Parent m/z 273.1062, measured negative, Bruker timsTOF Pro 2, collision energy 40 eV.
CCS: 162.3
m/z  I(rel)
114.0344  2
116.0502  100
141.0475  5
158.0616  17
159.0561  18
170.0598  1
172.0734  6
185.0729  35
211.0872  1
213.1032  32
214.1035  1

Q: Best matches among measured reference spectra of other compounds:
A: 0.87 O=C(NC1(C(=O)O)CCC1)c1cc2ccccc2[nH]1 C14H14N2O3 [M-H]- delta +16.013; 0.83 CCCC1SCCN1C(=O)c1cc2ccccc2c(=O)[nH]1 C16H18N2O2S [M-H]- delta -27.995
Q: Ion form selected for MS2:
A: [M-H]-
Q: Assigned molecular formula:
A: C15H18N2OS
Q: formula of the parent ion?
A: C15H17N2OS-
Q: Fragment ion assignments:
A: 213.1032 C13H13N2O-, 185.0729 C11H9N2O-, 159.0561 C9H7N2O-, 158.0616 C10H8NO-, 116.0502 C8H6N-
Q: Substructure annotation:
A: amide; thioether; benzene ring; indole
Q: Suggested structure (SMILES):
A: CC1SCCN(C(=O)c2cccc3cc[nH]c23)C1C
